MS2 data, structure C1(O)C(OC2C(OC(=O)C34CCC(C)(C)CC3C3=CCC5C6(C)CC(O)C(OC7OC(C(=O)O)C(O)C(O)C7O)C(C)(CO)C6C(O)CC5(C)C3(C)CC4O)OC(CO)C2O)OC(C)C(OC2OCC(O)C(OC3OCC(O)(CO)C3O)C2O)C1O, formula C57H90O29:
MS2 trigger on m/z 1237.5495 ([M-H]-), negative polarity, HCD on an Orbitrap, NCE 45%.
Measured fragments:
mz[71.0135] = 36, mz[72.9929] = 10
mz[75.0084] = 58, mz[85.0292] = 55
mz[87.0086] = 10, mz[89.0242] = 18
mz[99.0086] = 22, mz[113.0242] = 100
mz[131.0346] = 20, mz[143.0349] = 13
mz[157.0137] = 12, mz[175.0242] = 14
mz[331.1891] = 10, mz[337.1106] = 13
mz[391.2995] = 16
